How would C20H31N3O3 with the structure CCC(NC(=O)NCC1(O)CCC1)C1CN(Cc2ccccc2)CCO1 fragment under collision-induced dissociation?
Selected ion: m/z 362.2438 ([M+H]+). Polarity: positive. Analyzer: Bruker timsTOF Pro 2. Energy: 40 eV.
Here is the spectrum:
* 84.0815 -> 5;
* 91.0549 -> 100;
* 148.1126 -> 6;
* 218.1546 -> 14;
* 235.1813 -> 3;
* 261.1601 -> 16
Collision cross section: 192.2
